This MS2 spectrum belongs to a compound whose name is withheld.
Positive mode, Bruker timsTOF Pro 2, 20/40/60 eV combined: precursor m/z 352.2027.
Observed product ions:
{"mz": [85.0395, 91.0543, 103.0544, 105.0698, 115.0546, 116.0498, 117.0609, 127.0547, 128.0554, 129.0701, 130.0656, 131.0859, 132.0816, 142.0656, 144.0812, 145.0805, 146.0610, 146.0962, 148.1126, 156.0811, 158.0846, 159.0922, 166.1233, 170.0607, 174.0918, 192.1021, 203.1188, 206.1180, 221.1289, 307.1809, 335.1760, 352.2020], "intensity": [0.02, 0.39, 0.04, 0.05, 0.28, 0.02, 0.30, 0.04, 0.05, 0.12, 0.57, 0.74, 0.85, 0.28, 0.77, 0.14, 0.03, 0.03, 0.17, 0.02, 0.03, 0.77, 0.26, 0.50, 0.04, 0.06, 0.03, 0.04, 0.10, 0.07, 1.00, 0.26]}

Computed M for [M+H]+: 352.2027 - 1.0073 = 351.1954
At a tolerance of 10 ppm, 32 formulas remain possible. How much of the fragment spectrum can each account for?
C14H25N9S +0.2 ppm, 87%
C21H25N3O2 +2.1 ppm, 94%
C16H26ClN7 +4.6 ppm, 89%
C14H22FN9O +6.5 ppm, 92%
Formula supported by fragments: C21H25N3O2, +2.1 ppm, RDBE 11.
Consistent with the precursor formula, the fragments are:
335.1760 C21H23N2O2+, loss of ammonia (H3N)
170.0607 C11H8NO+, loss of C10H18N2O
159.0922 C10H11N2+, loss of C11H15NO2; tryptophan immonium
144.0812 C10H10N+, loss of C11H16N2O2
132.0816 C9H10N+, loss of C12H16N2O2
131.0859 C10H11+, loss of C11H15N3O2
130.0656 C9H8N+, loss of C12H18N2O2; indolylmethyl (quinolinium)
115.0546 C9H7+, loss of C12H19N3O2
91.0543 C7H7+, loss of C14H19N3O2; benzyl/tropylium
Likely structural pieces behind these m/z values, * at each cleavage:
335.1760 *C(Cc1c[nH]c2ccccc12)C(=O)NCC(CCO)c1ccccc1
170.0607 *C(=O)C(*)Cc1c[nH]c2ccccc12
159.0922 *C(N)Cc1c[nH]c2ccccc12
144.0812 *C(*)Cc1c[nH]c2ccccc12
ID: NC(Cc1c[nH]c2ccccc12)C(=O)NCC(CCO)c1ccccc1  FORMULA: C21H25N3O2
